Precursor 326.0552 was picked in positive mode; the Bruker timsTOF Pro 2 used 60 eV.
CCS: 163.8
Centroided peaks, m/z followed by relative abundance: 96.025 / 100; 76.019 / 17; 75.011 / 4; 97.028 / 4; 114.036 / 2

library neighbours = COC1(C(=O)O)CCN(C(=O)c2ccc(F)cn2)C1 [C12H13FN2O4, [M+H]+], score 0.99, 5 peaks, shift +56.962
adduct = [M+H]+
candidate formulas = C14H7F4N3O2 (+1.5 ppm), C13H21Cl2NS2 (-4.1 ppm), C16H8FN3O4 (-6.0 ppm); 86 CHNOPSFCl formulas within 10 ppm
formula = C14H7F4N3O2
groups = benzene ring, pyridine, aryl fluoride
smiles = Fc1ccc(-c2nc(-c3cc(OC(F)F)ccc3F)no2)nc1
